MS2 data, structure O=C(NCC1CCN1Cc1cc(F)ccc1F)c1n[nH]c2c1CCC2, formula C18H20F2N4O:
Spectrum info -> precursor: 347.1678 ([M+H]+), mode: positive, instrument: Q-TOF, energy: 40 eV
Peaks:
mz  abundance %  Annotation
127.036  100  C7H5F2+
135.056  69  C7H7N2O+
156.063  15  C8H8F2N+
192.114  8  C10H14N3O+
196.094  3  C11H12F2N+
